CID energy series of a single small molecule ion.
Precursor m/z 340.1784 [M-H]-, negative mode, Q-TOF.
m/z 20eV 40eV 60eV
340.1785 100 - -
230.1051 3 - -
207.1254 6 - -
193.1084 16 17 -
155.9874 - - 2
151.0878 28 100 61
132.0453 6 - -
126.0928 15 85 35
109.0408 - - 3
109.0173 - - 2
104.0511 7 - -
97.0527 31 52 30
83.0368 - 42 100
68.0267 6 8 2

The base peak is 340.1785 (C18H22N5O2-) when the collision energy is low and 83.0368 (C2H3N4-) when it is high.
Note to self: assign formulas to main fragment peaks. 193.1084 C9H13N4O-, 126.0928 C7H12NO-, 97.0527 C3H5N4-, 83.0368 C2H3N4-
What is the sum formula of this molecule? C18H23N5O2
Report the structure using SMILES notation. CC(CC(=O)Nc1ncn(CC(=O)NCc2ccccc2)n1)C1CC1
Name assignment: N-{1-[(benzylcarbamoyl)methyl]-1H-1,2,4-triazol-3-yl}-3-cyclopropylbutanamide
